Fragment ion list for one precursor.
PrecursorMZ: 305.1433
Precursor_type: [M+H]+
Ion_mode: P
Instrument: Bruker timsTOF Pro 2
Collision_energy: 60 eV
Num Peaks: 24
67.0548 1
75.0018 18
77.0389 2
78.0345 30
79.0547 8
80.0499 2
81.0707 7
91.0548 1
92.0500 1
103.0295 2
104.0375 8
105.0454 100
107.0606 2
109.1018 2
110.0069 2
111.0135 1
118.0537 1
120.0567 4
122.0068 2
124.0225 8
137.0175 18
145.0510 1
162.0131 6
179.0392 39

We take [M+H]+, so the intact neutral weighs 305.1433 - 1.0073 = 304.1360 Da.
Note: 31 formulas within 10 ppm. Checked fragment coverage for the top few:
C15H20N4OS +0.8 ppm, 100%
C13H22FN2O3P +2.7 ppm, 87%
C12H21FN4O2S -3.0 ppm, 82%
C12H18F2N4O3 +4.4 ppm, 87%
C8H17FN10S +5.9 ppm, 97%
Fragments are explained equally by C15H20N4OS and C8H17FN10S; identified formula C15H20N4OS (+0.8 ppm, RDBE 8).
Observed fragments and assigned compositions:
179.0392 C7H7N4S+, loss of C8H14O
162.0131 C7H4N3S+, loss of C8H17NO
137.0175 C6H5N2S+, loss of C9H16N2O
81.0707 C6H9+, loss of C9H12N4OS
79.0547 C6H7+, loss of C9H14N4OS
78.0345 C5H4N+, loss of C10H17N3OS
Substructure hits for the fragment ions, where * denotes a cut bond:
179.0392 *Nc1nnc(-c2ccccn2)s1
162.0131 *c1nnc(-c2ccccn2)s1
78.0345 *c1ccccn1
Assigned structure C1(CO)CCCCCC1Nc1nnc(-c2ccccn2)s1; molecular formula C15H20N4OS.
